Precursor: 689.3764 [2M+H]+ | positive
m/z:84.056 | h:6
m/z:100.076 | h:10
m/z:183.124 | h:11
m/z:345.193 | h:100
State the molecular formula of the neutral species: C18H24N4O3
Which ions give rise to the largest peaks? 345.193 C18H25N4O3+, 183.124 C8H15N4O+, 100.076 C5H10NO+, 84.056 C3H6N3+
Which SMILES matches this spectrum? CCOc1ccc(CC(=O)N2CC(OC)CC2c2nncn2C)cc1
Instrument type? Bruker timsTOF Pro 2
Energy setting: stepped 20/40/60 eV
Collision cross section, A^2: 250.5
